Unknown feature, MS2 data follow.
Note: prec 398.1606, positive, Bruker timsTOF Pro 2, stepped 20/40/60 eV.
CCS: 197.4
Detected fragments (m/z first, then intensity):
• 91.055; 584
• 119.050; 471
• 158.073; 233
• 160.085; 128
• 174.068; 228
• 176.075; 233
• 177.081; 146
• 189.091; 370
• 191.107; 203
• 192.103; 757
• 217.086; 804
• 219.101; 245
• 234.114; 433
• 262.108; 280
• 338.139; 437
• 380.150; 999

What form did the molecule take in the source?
[M+H]+
Elemental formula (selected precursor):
C22H24NO6+
Base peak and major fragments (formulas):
380.150 C22H22NO5+; 217.086 C13H13O3+; 192.103 C11H14NO2+
Formula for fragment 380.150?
C22H22NO5+
NEUTRAL_LOSSES:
H2O (water) to 380.150
From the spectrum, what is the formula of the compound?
C22H23NO6
In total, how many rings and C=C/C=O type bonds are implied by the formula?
12
SMILES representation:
N1(C(=O)C2Cc3ccccc3O2)CCc2cc(OC)c(OC)cc2C1CC(=O)O
